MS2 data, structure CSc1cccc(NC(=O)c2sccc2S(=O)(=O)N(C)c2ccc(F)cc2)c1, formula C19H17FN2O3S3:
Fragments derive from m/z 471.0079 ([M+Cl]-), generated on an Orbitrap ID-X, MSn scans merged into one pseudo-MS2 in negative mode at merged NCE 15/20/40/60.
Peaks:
Dominant: 82.9959 [C4H3S-] 206.0442 270.0055 | Intermediate: 134.0409 146.9578 [C4H3O2S2-] 191.0206 435.0301 [C19H16FN2O3S3-] | Minor: 91.9810 [CH2NO2S-]
